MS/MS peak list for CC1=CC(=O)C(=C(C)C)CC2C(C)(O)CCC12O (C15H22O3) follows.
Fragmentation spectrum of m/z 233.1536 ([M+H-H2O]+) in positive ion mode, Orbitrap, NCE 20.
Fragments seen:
[43.0178[30%] C2H3O+, 99.0802[52%] C6H11O+, 145.1012[16%] C11H13+, 149.0961[16%] C10H13O+, 159.1167[33%] C12H15+, 173.0963[19%] C12H13O+, 173.1326[17%] C13H17+, 175.1119[47%] C12H15O+, 187.1481[33%] C14H19+, 191.1429[27%] C13H19O+, 215.1432[65%] C15H19O+, 233.1538[100%] C15H21O2+]
